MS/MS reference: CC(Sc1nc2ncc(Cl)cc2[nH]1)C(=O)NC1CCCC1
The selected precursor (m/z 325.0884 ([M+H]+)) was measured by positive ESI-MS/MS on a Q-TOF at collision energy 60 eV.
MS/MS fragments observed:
69.0703[29]  84.0806[13]  112.1120[30]  117.0454[15]  118.0410[25]  127.0061[35]  128.0135[13]  129.0697[13]  151.0205[23]  154.0170[100]  168.0327[17]  169.9832[21]  178.0172[17]  184.9814[59]  185.9891[84]  212.0041[65]
Collision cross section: 180.4
